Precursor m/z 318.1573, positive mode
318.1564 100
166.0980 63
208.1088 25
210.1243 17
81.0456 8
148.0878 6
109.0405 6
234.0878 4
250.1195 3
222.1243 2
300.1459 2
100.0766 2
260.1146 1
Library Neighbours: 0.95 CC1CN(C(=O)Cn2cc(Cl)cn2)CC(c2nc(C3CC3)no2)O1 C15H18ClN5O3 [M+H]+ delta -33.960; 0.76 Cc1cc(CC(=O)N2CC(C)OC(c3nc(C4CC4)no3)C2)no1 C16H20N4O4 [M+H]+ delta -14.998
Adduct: [M+H]+
Neutral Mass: 317.1488
Candidate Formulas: C15H19N5O3 (+3.9 ppm), C15H19F4N3 (-4.7 ppm), C20H19N3O (-8.8 ppm); 31 CHNOPSFCl formulas within 10 ppm
Formula: C15H19N5O3
Diagnostic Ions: 100.0766 = methylene-morpholinium
Rdbe: 9
Smiles: CC1CN(C(=O)Cn2cccn2)CC(c2nc(C3CC3)no2)O1
Name: 1-[(2R,6R)-2-(3-cyclopropyl-1,2,4-oxadiazol-5-yl)-6-methylmorpholin-4-yl]-2-(1H-pyrazol-1-yl)ethan-1-one
Instrument: Bruker timsTOF Pro 2
Collision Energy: 20 eV
